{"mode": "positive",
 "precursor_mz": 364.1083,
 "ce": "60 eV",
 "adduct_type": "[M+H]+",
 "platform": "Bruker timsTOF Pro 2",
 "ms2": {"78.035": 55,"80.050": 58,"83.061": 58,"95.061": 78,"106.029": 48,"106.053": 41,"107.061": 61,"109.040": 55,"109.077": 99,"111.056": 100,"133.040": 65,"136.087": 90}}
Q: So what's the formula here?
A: C15H17N5O4S
Q: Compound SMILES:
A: C1COC(c2cnn(C)c2)CN1S(=O)(=O)c1cnc2onc(C)c2c1
